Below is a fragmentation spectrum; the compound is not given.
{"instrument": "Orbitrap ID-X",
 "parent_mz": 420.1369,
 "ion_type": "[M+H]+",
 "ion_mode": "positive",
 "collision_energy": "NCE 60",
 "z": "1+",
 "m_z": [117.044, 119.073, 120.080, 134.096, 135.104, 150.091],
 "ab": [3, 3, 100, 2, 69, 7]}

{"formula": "C23H21N3O3S", "smiles": "CCc1ccccc1N(C)S(=O)(=O)c1ccccc1-c1nc(-c2ccccc2)no1", "name": "N-(2-ETHYLPHENYL)-N-METHYL-2-(3-PHENYL-1,2,4-OXADIAZOL-5-YL)BENZENE-1-SULFONAMIDE"}
